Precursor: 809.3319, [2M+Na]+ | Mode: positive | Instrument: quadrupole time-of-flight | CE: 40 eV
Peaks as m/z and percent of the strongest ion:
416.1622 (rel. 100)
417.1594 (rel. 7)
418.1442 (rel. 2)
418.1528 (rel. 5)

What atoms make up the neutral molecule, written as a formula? C19H27N3O4S.
